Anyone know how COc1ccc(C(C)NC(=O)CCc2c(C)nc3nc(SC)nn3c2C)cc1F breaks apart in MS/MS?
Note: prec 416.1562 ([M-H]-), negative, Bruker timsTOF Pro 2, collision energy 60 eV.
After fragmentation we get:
BIG PEAKS, over 30%: 152.0514, 178.0313, 191.0406, 146.0598, 159.0683. MID-SIZE PEAKS, 5 to 30%: 206.0633, 173.0855, 173.0812.
Ion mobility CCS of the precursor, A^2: 190.4
